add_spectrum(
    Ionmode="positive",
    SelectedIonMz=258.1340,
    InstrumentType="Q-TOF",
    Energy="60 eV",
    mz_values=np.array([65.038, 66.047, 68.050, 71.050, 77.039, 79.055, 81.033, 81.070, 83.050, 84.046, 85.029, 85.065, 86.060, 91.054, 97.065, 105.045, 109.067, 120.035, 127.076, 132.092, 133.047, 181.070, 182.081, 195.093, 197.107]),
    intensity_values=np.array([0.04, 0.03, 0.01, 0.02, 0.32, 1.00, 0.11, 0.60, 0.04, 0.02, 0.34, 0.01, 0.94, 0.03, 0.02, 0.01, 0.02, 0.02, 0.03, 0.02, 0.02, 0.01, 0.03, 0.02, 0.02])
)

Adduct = [M+H]+
Formula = C12H19NO5
Smiles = C(=O)(O)C1COCCN1C(=O)CCC1CCCO1
